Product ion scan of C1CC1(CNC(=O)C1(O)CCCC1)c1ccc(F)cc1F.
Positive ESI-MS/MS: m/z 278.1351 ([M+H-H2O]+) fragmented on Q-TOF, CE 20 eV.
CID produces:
278.136  43% [C16H18F2NO+]
210.073  7% [C11H10F2NO+]
184.094  100% [C10H12F2N+]
167.068  27% [C10H9F2+]
127.035  3% [C7H5F2+]
112.075  7% [C6H10NO+]
95.049  29% [C6H7O+]
67.054  11% [C5H7+]
Collision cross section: 161.3
